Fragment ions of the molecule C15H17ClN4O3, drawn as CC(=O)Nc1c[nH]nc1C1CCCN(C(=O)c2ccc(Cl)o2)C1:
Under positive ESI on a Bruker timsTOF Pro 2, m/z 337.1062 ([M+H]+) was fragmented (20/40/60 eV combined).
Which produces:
m/z	96.057	128.974	150.103	176.082	193.109	235.119	295.096	337.107
rel_int	17	60	12	21	100	26	49	57
Collision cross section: 174.5
